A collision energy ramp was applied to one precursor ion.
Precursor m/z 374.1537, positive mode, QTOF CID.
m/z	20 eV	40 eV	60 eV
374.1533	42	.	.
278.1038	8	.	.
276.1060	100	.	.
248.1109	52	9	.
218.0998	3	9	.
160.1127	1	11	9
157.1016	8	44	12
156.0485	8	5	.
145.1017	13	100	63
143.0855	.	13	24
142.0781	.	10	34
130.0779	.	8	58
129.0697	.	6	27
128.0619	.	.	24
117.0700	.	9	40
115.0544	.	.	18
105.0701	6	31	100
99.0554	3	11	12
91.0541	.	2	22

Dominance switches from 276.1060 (C15H18NO2S+) to 105.0701 (C8H9+) across the collision energy range.
1. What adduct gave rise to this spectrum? [M+H]+
2. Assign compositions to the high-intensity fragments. 276.1060 C15H18NO2S+, 248.1109 C14H18NOS+, 160.1127 C11H14N+, 145.1017 C11H13+, 143.0855 C11H11+, 142.0781 C11H10+, 130.0779 C10H10+, 129.0697 C10H9+
3. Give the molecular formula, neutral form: C19H23N3O3S
4. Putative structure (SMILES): Cc1cc(NC(=O)CSCC(=O)N2CCCC2c2ccccc2C)no1
